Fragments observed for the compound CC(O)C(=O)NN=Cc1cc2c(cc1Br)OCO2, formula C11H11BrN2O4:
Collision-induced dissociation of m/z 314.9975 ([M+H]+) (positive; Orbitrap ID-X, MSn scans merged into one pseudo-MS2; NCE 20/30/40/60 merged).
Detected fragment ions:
ProductMz;rel. int.;label
268.9922;1.00;C10H10BrN2O2+
225.9500;0.83;C8H5BrNO2+
189.0658;0.76;C10H9N2O2+
226.9577;0.62;C8H6BrNO2+
175.0503;0.55;C9H7N2O2+
142.9491;0.22;C5H4Br+
148.0392;0.22;C8H6NO2+
242.9765;0.19;C8H8BrN2O2+
90.0338;0.17;
104.0494;0.17;C7H6N+
131.0603;0.14;
314.9979;0.14;C11H12BrN2O4+
